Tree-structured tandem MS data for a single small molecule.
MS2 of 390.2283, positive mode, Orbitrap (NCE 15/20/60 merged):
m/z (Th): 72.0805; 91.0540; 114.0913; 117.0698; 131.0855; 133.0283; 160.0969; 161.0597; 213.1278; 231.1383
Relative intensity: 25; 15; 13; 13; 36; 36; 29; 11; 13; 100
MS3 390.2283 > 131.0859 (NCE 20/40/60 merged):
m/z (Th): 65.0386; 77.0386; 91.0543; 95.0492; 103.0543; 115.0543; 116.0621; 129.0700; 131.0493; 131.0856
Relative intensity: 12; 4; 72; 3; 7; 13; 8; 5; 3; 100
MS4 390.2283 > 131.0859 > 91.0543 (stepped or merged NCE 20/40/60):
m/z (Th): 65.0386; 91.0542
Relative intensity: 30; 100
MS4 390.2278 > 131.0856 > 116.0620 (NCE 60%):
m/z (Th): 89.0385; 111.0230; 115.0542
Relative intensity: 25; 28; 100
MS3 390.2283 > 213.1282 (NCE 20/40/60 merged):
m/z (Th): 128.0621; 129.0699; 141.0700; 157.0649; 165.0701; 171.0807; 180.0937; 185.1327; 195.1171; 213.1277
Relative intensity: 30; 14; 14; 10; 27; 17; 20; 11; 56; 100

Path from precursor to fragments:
C22H32NO5+ -(C12H21NO5)-> C10H11+ -(C3H4)-> C7H7+
C22H32NO5+ -(C12H21NO5)-> C10H11+ -(CH3)-> C9H8+
C22H32NO5+ -(C7H15NO4)-> C15H17O+
1. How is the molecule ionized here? [M+H-H2O]+
2. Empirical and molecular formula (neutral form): C22H33NO6
3. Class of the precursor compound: Naphthofurans
4. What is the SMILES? O=C1OCC2(O)C1=CCC1C(C)(C)CCC(OC(=O)C(NC(C)=O)C(C)C)C12C
5. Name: Berkedrimane B
6. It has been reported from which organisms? Penicillium solitum
